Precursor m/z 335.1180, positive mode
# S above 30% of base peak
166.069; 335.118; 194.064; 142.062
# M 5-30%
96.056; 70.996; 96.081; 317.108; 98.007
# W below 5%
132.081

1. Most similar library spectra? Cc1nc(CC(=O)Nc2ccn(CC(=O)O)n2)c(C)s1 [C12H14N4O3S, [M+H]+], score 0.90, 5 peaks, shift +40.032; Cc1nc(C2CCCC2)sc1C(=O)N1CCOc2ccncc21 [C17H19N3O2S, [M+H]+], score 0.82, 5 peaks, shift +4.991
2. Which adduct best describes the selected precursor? [M+H]+
3. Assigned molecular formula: C15H18N4O3S
4. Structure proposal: O=C(O)Cn1ccc(NC(=O)Cc2csc(C3CCCC3)n2)n1
5. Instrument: Bruker timsTOF Pro 2
6. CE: 20/40/60 eV combined
7. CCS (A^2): 178.7
